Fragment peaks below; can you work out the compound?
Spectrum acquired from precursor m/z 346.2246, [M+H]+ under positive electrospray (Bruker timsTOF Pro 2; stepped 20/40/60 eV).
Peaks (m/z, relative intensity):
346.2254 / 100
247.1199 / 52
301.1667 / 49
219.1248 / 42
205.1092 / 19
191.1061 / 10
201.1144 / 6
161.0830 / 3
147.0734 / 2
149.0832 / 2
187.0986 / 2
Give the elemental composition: C18H27N5O2
Proposed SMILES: CN(C)CC1CC(O)CN1c1cc(N2CC3(CC=CCO3)C2)ncn1
